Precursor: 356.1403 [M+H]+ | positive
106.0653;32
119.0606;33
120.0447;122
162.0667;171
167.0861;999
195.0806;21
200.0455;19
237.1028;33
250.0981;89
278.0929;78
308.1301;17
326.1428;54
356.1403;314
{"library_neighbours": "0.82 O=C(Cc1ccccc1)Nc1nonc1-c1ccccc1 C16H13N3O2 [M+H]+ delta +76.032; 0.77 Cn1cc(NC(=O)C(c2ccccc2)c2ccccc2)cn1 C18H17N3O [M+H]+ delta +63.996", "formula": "C22H17N3O2", "precursor_ion": "C22H18N3O2+", "neutral_losses": "C6H6 (benzene) to 278.0929", "groups": "amide; benzene ring", "smiles": "O=C(Nc1nonc1-c1ccccc1)C(c1ccccc1)c1ccccc1", "instrument": "Bruker timsTOF Pro 2", "collision_energy": "20 eV", "ccs": "180.2"}
